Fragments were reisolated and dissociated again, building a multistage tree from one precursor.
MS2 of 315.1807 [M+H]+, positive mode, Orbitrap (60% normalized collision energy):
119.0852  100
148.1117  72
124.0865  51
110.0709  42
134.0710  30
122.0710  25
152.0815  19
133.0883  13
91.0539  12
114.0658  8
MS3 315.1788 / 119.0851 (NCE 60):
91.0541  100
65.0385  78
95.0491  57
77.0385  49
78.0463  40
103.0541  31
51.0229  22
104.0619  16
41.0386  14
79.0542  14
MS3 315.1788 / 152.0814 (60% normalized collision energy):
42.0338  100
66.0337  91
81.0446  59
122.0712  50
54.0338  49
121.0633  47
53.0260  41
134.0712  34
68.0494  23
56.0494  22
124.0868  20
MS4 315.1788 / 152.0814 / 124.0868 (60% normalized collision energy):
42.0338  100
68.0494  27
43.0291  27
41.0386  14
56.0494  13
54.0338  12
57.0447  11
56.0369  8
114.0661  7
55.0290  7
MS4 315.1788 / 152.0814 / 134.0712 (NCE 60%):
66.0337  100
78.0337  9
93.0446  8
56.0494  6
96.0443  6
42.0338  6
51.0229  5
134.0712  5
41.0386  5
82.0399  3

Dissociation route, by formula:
C17H23N4O2+, minus C8H12N4O2 gives C9H11+
C17H23N4O2+, minus C10H13NO gives C7H10N3O+, minus CO gives C6H10N3+
C17H23N4O2+, minus C10H13NO gives C7H10N3O+, minus H2O gives C7H8N3+
1. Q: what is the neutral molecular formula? C17H22N4O2
2. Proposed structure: C(=O)(Cc1ccc(C)c(C)c1)NC1COCC1c1n[nH]c(C)n1
